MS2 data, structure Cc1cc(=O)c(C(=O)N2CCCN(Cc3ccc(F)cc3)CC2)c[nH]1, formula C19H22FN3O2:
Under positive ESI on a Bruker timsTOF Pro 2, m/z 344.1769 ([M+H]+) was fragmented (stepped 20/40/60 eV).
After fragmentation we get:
83.030 2
92.051 3
109.046 44 C7H6F+
135.056 3
136.040 34 C7H6NO2+
165.067 8 C8H9N2O2+
166.104 7 C10H13FN+
179.082 3 C9H11N2O2+
193.098 17 C10H13N2O2+
209.146 4 C12H18FN2+
344.178 100 C19H23FN3O2+
Collision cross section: 181.1
